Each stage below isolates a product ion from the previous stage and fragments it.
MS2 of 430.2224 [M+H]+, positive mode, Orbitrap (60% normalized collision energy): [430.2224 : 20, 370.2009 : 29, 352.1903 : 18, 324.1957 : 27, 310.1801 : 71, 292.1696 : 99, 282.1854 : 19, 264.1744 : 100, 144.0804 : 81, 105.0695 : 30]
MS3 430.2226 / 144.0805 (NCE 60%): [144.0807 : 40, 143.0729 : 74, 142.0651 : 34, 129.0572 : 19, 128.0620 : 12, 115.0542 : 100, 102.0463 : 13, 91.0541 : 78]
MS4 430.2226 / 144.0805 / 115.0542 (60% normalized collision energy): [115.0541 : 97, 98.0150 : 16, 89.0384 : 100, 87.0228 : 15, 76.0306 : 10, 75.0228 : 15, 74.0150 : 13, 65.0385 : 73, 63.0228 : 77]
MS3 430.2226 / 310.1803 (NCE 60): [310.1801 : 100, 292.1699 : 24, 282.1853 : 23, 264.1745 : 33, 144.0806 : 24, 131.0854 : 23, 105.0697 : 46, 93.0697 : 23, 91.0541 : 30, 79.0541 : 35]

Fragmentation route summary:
C24H32NO6+, minus C4H8O4 gives C20H24NO2+
{"formula": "C24H31NO6", "name": "Guan-fu base A", "smiles": "OC1C2C(=C)CC34CC5C6C7(C)CC(OC(C)=O)CC6(C13)C(N5C7)C4(O)C2OC(C)=O"}
